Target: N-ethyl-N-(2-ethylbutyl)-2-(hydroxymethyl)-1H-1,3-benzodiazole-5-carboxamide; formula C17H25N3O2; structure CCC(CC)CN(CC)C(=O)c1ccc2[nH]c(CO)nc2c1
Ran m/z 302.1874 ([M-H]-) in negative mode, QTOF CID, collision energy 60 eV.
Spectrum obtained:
s (> 30 %): m/z 116.038 [C7H4N2-], 200.083 [C11H10N3O-], 115.030 [C7H3N2-], 171.044, 172.052 [C9H6N3O-], 117.046 [C7H5N2-]
m (5–30 %): m/z 184.052 [C10H6N3O-], 146.049 [C8H6N2O-], 130.053 [C8H6N2-], 170.036 [C9H4N3O-], 144.033 [C8H4N2O-], 142.041 [C8H4N3-], 143.062 [C9H7N2-], 129.046 [C8H5N2-], 186.067 [C10H8N3O-]
w (≤ 5 %): m/z 172.088 [C10H10N3-]
Ion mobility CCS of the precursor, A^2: 180.4
